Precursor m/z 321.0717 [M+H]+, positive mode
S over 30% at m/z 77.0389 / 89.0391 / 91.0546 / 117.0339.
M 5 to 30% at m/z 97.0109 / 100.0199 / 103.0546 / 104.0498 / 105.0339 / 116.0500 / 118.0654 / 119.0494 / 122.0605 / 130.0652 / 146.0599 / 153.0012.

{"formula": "C12H14F2N2O4S", "smiles": "Cc1c(C(=O)N2CC(O)(C(F)F)C2)cccc1S(N)(=O)=O", "instrument": "Bruker timsTOF Pro 2", "collision_energy": "60 eV", "ccs": "171.0"}
